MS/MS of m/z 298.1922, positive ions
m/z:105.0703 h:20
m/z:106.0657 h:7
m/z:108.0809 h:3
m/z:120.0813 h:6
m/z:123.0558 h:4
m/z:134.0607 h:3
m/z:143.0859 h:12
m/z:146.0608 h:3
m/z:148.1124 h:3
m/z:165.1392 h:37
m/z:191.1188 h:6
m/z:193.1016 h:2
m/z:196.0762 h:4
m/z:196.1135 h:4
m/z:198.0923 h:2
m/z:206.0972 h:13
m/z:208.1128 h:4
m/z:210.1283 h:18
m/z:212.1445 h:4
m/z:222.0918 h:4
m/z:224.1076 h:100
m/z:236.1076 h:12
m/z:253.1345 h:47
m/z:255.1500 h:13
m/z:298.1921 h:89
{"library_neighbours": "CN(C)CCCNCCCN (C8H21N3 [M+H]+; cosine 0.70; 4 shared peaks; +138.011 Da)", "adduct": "[M+H]+", "candidate_formulas": "C18H23N3O (+2.7 ppm), C10H27N5O3S (+4.9 ppm), C11H20FN9 (+7.9 ppm); 14 CHNOPSFCl formulas within 10 ppm", "formula": "C18H23N3O", "smiles": "CN(C)Cc1cccc(CNC(=O)c2[nH]ccc2C2CC2)c1", "instrument": "Bruker timsTOF Pro 2", "collision_energy": "20 eV", "ccs": "171.2"}
